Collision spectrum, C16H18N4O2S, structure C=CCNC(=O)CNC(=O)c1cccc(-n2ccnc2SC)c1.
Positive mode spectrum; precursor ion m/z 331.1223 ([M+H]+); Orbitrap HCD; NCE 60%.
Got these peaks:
130.0652 (0.31) 156.0684 (0.28) 174.0248 (0.74) [C9H6N2S+] 175.0327 (0.21) [C9H7N2S+] 176.0404 (0.25) [C9H8N2S+] 189.0481 (0.40) [C10H9N2S+] 190.0561 (1.00) [C10H10N2S+] 206.0147 (0.13) 217.0434 (0.66) [C11H9N2OS+] 221.0385 (0.26) 222.0463 (0.21) 246.0698 (0.91) [C12H12N3OS+]
